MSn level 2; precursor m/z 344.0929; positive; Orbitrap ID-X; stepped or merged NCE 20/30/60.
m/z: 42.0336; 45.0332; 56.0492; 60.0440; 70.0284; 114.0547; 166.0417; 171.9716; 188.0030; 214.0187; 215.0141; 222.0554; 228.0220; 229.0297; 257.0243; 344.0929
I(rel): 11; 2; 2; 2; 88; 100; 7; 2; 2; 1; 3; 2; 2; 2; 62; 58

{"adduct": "[M+H]+", "neutral_mass": "343.0854", "formula": "C15H19Cl2N3O2", "smiles": "O=C(N1CCOCC1)N1CCN(c2ccc(Cl)c(Cl)c2)CC1"}
